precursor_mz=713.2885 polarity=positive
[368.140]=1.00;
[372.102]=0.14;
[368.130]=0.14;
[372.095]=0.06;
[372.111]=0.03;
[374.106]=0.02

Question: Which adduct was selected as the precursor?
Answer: [2M+Na]+
Question: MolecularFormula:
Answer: C18H20FN3O3
Question: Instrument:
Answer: Bruker timsTOF Pro 2
Question: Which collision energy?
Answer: 20 eV
Question: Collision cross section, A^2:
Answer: 250.8
